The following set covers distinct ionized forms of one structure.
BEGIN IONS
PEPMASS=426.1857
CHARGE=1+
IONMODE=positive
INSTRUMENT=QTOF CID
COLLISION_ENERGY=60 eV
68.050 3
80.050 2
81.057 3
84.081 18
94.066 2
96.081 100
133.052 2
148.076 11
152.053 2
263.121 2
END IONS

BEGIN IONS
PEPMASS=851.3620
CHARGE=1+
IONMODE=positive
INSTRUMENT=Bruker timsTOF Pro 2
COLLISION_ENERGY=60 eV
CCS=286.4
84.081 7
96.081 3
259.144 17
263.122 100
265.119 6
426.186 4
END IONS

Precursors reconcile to 425.1784 from 426.1857 as [M+H]+; 425.1774 from 851.3620 as [2M+H]+.
formula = C23H27N3O3S
fragments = from the [M+H]+ precursor, 148.076 C9H10NO+, 96.081 C6H10N+, 84.081 C5H10N+, 68.050 C4H6N+
smiles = C1(C(=O)Nc2ccc3c(c2)CCO3)CCCCN1CC(=O)Nc1cccc(SC)c1
